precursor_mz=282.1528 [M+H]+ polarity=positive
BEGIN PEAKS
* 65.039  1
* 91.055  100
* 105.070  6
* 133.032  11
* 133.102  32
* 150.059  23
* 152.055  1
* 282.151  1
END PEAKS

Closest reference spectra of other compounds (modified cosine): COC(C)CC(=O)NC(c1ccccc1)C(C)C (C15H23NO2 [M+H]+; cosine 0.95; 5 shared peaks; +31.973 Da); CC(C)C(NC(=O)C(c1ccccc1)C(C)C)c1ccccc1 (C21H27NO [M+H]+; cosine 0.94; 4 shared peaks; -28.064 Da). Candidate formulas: C12H24FNO3S (-2.0 ppm), C15H23NO2S (+2.0 ppm), C8H20FN7OS (+7.5 ppm), C7H20ClN9O (-8.6 ppm); 13 CHNOPSFCl formulas within 10 ppm. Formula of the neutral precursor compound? C15H23NO2S. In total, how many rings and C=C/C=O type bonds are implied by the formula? 5. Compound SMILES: CC(C)C(NCC1CCS(=O)(=O)C1)c1ccccc1. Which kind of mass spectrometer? Bruker timsTOF Pro 2. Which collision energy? stepped 20/40/60 eV. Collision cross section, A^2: 164.2.
